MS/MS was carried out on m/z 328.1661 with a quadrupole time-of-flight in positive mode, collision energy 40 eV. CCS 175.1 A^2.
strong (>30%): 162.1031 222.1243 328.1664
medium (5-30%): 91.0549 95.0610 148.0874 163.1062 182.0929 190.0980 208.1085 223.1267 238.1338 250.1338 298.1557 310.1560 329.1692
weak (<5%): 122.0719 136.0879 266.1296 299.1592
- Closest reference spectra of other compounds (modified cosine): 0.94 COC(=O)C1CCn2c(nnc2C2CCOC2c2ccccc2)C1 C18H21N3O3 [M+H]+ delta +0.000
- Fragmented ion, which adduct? [M+H]+
- Formula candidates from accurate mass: C9H23FN7O3P (+1.3 ppm), C18H21N3O3 (+1.6 ppm), C15H22FN3O4 (-1.9 ppm), C16H23F2N3S (+2.3 ppm), C14H17N9O (+9.8 ppm); 36 CHNOPSFCl formulas within 10 ppm
- Formula: C18H21N3O3
- Product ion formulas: 222.1243 C11H16N3O2+; 190.0980 C10H12N3O+; 162.1031 C9H12N3+
- Neutral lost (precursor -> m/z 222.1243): C7H6O
- What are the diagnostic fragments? 91.0549 = benzyl/tropylium
- In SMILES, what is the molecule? COC(=O)C1CCc2nnc(C3CCOC3c3ccccc3)n2C1
